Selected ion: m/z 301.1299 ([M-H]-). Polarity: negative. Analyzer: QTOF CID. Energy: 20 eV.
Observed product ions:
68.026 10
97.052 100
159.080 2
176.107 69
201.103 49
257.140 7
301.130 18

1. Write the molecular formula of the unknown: C15H18N4O3
2. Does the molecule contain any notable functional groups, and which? carboxylic acid; amide; benzene ring
3. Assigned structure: CC(C)(CC(=O)Nc1ncn(CC(=O)O)n1)c1ccccc1
